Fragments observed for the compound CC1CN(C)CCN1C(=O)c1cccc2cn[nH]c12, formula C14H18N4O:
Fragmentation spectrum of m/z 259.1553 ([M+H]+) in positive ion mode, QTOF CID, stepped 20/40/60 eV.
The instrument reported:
<peaks>
90.034,35
117.045,29
145.040,100
259.156,15
</peaks>
CCS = 156.6
